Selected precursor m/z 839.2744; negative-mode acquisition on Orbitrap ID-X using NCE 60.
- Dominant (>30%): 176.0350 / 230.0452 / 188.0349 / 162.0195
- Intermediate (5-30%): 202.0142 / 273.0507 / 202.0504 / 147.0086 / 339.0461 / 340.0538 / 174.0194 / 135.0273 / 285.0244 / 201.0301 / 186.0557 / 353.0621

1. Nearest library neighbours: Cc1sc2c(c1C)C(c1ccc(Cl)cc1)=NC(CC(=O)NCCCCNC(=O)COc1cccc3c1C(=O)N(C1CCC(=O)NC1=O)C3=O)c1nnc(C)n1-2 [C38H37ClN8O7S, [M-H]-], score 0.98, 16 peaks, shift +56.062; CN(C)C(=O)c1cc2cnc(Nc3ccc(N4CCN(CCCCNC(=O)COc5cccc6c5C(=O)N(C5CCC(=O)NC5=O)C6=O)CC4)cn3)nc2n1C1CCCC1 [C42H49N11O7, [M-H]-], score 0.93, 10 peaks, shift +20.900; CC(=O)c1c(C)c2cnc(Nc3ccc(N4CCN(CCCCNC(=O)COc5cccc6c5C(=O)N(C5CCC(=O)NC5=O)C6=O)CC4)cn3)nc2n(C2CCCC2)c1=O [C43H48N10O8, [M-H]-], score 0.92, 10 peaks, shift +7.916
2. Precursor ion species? [M-H]-
3. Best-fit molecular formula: C42H45ClN8O7S
4. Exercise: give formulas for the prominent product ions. 176.0350 C9H6NO3-, 174.0194 C9H4NO3-, 162.0195 C8H4NO3-, 147.0086 C8H3O3-
5. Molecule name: dBET6
6. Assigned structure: Cc1sc2c(c1C)C(c1ccc(Cl)cc1)=NC(CC(=O)NCCCCCCCCNC(=O)COc1cccc3c1C(=O)N(C1CCC(=O)NC1=O)C3=O)c1nnc(C)n1-2
